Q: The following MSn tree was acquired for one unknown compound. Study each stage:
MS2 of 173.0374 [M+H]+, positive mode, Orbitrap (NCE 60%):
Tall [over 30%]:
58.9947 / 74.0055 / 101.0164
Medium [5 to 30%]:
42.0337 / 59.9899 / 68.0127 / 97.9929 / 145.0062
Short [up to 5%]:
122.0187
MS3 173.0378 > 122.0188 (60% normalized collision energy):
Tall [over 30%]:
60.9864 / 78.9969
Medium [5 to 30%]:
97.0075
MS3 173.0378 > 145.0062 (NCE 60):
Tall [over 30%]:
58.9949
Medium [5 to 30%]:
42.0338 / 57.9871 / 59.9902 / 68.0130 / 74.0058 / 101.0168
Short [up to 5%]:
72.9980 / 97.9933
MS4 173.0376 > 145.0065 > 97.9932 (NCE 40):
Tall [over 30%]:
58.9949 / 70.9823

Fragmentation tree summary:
C6H9N2O2S+ -(C2H4)-> C4H5N2O2S+ -(CH3O2)-> C3H2N2S+
Formula	C6H8N2O2S
Smiles	CCNc1ncc(C(=O)O)s1
